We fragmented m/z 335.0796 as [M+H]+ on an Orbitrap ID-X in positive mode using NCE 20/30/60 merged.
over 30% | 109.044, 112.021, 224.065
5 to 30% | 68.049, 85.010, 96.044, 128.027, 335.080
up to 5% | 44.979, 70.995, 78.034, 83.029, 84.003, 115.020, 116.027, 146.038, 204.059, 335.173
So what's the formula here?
C15H15FN4S2
Annotation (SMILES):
Cc1nnc(SCc2ccccc2F)n1NCc1cccs1
